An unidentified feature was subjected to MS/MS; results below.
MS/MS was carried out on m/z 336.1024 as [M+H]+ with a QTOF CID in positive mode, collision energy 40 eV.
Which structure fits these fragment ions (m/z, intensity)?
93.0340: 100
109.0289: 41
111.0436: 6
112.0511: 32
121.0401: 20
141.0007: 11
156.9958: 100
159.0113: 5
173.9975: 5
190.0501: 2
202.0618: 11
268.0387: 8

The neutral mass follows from [M+H]+ as 336.1024 - 1.0073 = 335.0951 Da.
For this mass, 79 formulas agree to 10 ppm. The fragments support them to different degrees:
C14H15FN5O2P +1.1 ppm, 98%
C13H22NO5PS -1.5 ppm, 99%
C13H11F2N7O2 +2.7 ppm, 100%
C15H17N3O4S +3.4 ppm, 100%
C13H19F2N3OS2 +4.1 ppm, 100%
Tie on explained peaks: C15H17N3O4S vs C13H11F2N7O2. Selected C15H17N3O4S at +3.4 ppm, RDBE 9.
Identify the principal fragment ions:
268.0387 C10H10N3O4S+, loss of C5H8
156.9958 C6H5O3S+, loss of C9H13N3O
141.0007 C6H5O2S+, loss of C9H13N3O2
112.0511 C4H6N3O+, loss of C11H12O3S
93.0340 C6H5O+, loss of C9H13N3O3S
Cleavage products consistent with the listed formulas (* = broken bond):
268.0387 *Oc1ccc(S(=O)(=O)Nc2ccc(O)nn2)cc1
156.9958 *Oc1ccc(S(*)(=O)=O)cc1
141.0007 *c1ccc(S(*)(=O)=O)cc1
112.0511 *Nc1ccc(O)nn1
This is 4-(cyclopentyloxy)-N-(6-hydroxypyridazin-3-yl)benzene-1-sulfonamide (C15H17N3O4S): S(=O)(=O)(Nc1ccc(O)nn1)c1ccc(OC2CCCC2)cc1
